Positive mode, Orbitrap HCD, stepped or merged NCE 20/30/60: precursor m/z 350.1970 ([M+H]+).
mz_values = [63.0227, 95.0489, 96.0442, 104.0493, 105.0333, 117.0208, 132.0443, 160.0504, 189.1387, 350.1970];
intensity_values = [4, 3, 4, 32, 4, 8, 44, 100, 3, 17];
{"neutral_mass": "349.1903", "precursor_ion": "C20H24N5O+", "fragments": "160.0504 C8H6N3O+, 105.0333 C7H5O+, 104.0493 C7H6N+", "diagnostic_ions": "105.0333 = benzoyl", "formula": "C20H23N5O", "rdbe": "12", "groups": "amide, aniline nitrogen, benzene ring, piperazine", "smiles": "c1c(C(=O)N2CCN(c3cccc(C)c3C)CC2)ccc2c1nnn2C"}
